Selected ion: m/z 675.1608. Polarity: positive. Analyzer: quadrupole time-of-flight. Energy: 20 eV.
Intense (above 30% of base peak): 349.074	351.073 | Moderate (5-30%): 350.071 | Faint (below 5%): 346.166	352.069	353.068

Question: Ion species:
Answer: [2M+Na]+
Question: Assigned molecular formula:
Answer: C15H19ClN2O2S
